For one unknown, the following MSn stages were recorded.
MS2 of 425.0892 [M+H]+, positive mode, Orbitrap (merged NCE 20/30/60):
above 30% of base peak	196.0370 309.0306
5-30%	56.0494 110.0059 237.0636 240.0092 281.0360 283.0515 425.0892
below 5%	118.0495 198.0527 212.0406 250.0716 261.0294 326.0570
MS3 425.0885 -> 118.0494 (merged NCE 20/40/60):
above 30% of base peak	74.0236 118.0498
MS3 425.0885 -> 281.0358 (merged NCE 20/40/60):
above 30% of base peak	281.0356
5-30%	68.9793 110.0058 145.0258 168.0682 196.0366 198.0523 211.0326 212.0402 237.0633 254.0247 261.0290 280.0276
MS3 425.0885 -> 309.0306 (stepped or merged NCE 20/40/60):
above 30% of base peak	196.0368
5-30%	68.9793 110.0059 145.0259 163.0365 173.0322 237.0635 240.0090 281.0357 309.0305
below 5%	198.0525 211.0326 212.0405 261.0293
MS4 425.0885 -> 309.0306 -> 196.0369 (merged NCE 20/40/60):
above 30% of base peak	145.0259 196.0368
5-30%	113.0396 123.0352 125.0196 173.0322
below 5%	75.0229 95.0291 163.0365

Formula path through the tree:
C18H16F3N4O3S+ -(C4H8N2O2)-> C14H8F3N2OS+
formula: C18H15F3N4O3S
smiles: Cc1nn(-c2cccc(C(F)(F)F)c2)c2sc(C(=O)NCC3CNC(=O)O3)cc12
